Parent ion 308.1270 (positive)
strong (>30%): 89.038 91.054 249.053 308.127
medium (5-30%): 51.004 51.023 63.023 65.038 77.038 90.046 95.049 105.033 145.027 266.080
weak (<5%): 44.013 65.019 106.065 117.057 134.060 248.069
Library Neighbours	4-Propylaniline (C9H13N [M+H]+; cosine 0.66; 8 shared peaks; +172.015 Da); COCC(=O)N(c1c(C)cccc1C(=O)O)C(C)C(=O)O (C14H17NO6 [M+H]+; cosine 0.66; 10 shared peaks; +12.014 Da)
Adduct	[M+H]+
Candidate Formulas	C13H18N5O2P (-0.3 ppm), C14H17F4NO2 (+0.6 ppm), C12H14FN7O2 (+1.4 ppm), C7H17F4N7S (-1.6 ppm), C19H17NO3 (-3.6 ppm); 20 CHNOPSFCl formulas within 5 ppm
Formula	C14H17F4NO2
Precursor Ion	C14H18F4NO2+
Fragments	266.080 C11H12F4NO2+, 249.053 C11H9F4O2+, 145.027 C4H5F4O+, 105.033 C7H5O+, 91.054 C7H7+, 89.038 C7H5+, 77.038 C6H5+, 51.004 CHF2+
Neutral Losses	C3H6 (propene) to 266.080
Diagnostic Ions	105.033 = benzoyl, 91.054 = benzyl/tropylium, 77.038 = phenyl
Groups	amide, benzene ring
Smiles	CC(C)NC(=O)c1ccc(COCC(F)(F)C(F)F)cc1
Instrument	Orbitrap ID-X, MSn scans merged into one pseudo-MS2
Collision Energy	stepped or merged NCE 20/40/45/60
